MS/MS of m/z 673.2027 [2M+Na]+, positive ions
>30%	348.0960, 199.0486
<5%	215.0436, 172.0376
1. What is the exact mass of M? 325.1063
2. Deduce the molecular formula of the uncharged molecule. C17H15N3O4
3. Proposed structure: COc1ccc(-c2nonc2NC(=O)c2cccc(OC)c2)cc1
4. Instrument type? Bruker timsTOF Pro 2
5. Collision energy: 40 eV
6. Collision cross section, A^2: 275.4
